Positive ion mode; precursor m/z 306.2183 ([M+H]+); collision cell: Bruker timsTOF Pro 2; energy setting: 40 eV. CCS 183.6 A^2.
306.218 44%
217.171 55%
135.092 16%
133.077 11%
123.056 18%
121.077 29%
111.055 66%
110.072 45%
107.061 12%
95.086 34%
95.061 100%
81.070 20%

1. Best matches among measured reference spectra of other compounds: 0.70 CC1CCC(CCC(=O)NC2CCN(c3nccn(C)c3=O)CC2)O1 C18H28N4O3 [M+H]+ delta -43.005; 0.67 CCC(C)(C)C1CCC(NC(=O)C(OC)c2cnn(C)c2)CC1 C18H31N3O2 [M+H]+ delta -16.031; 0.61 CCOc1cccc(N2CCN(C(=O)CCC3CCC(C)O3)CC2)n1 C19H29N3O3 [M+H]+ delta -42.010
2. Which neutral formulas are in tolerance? C17H27N3O2 (+2.3 ppm), C12H28ClN7 (+5.1 ppm), C10H24FN9O (+7.3 ppm), C12H25F2N7 (-9.6 ppm); 9 CHNOPSFCl formulas within 10 ppm
3. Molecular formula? C17H27N3O2
4. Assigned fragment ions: 111.055 C5H7N2O+; 110.072 C5H8N3+; 95.086 C7H11+; 95.061 C5H7N2+; 81.070 C6H9+
5. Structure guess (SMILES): COC(C(=O)NCC1CC1C1CCCCC1)c1cnn(C)c1
